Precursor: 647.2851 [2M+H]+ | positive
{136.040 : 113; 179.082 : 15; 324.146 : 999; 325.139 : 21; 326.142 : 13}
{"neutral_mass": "323.1382", "formula": "C17H17N5O2", "fragments": "324.146 C17H18N5O2+, 136.040 C7H6NO2+", "smiles": "Cn1ccc(C(=O)N2CCN(c3cc(C#N)ccn3)CC2)cc1=O", "instrument": "Bruker timsTOF Pro 2", "collision_energy": "40 eV", "ccs": "240.4"}
